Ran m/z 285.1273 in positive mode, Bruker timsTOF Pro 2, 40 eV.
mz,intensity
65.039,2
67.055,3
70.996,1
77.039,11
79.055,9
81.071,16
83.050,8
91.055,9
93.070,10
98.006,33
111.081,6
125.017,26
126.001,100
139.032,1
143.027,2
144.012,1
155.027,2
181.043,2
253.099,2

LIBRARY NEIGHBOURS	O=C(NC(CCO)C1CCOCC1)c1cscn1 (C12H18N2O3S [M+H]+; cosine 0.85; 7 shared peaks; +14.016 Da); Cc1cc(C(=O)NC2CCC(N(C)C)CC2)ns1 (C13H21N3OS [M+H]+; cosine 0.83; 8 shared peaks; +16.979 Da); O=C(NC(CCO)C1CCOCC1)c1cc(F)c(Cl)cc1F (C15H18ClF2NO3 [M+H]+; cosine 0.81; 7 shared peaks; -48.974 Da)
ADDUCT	[M+H]+
CANDIDATE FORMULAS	C21H16O (-0.3 ppm), C13H20N2O3S (+2.0 ppm), C8H21ClN6OS (+5.0 ppm), C13H23ClF2S (+8.2 ppm); 30 CHNOPSFCl formulas within 10 ppm
FORMULA	C13H20N2O3S
PRECURSOR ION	C13H21N2O3S+
FRAGMENTS	126.001 C5H4NOS+; 125.017 C5H5N2S+; 98.006 C4H4NS+
RDBE	5
SMILES	C(=O)(NC(COC)C1CCOCC1)c1cc(C)sn1
